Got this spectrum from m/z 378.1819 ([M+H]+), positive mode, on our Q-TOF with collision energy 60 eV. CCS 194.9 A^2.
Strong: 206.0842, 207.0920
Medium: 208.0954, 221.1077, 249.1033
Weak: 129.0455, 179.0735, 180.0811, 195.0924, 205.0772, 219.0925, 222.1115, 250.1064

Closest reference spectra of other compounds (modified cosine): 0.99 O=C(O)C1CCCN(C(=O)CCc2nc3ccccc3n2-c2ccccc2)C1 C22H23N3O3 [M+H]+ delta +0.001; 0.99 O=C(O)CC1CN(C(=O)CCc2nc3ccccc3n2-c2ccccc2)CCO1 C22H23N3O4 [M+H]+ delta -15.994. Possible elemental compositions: C15H29ClN5O2P (-0.3 ppm), C22H23N3O3 (+1.8 ppm), C15H31F3NO2PS (-5.0 ppm), C13H30F2N3O3PS (+8.7 ppm); 73 CHNOPSFCl formulas within 10 ppm. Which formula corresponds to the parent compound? C22H23N3O3. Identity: 3-methyl-1-[3-(1-phenyl-1H-1,3-benzodiazol-2-yl)propanoyl]pyrrolidine-3-carboxylic acid. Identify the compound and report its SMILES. CC1(C(=O)O)CCN(C(=O)CCc2nc3ccccc3n2-c2ccccc2)C1.
